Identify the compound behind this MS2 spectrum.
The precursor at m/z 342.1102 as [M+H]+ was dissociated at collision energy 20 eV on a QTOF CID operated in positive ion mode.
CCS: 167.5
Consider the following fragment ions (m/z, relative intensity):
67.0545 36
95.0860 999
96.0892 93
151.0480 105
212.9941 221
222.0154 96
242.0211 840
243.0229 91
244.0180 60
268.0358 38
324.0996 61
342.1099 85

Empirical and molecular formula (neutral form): C12H18F3N3O3S. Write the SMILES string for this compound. Cn1cc(S(=O)(=O)NCC2CCC(C)(C)O2)c(C(F)(F)F)n1.
